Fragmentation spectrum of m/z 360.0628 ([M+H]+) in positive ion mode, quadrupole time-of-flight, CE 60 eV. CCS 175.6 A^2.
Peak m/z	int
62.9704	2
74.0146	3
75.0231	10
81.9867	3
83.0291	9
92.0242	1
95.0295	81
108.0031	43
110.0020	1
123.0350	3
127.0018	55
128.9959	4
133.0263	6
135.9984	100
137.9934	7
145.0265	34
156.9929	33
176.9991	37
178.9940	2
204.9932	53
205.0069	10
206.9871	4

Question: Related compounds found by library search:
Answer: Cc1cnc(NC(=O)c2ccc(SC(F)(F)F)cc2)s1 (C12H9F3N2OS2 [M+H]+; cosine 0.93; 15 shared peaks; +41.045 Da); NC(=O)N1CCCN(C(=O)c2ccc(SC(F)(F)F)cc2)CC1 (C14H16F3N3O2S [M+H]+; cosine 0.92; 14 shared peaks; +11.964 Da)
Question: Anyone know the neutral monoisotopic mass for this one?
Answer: 359.0551
Question: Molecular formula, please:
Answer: C14H12F3N3O3S
Question: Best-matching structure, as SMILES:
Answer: C1CN(C(=O)c2ccc(SC(F)(F)F)cc2)C(c2ncon2)CO1
